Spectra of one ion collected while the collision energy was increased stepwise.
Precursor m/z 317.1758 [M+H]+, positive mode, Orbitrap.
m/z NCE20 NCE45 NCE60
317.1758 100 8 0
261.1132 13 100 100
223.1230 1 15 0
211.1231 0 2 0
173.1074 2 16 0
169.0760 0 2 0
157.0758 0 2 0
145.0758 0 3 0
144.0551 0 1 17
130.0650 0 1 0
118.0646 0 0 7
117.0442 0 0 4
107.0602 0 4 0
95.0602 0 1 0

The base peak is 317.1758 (C20H21N4+) when the collision energy is low and 261.1132 (C16H13N4+) when it is high.
- Which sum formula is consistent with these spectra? C20H20N4
- Identify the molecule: 1-butyl-2-(3-methylphenyl)-1H-imidazo[4,5-b]quinoxaline
- Any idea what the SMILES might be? CCCCn1c(-c2cccc(C)c2)nc2nc3ccccc3nc21
